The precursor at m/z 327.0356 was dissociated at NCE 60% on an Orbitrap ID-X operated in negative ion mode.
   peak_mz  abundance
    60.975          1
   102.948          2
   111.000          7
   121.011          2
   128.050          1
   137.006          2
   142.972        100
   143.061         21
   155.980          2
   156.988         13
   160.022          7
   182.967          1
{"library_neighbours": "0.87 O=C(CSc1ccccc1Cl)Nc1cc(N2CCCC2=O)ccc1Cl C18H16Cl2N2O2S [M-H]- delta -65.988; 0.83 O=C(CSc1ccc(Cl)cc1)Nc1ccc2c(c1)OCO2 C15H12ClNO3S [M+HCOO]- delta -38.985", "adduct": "[M-H]-", "formula": "C17H13ClN2OS", "rdbe": "12", "groups": "amide, thioether, benzene ring, pyridine, aryl chloride", "smiles": "O=C(CSc1ccc(Cl)cc1)Nc1cccc2ncccc12"}
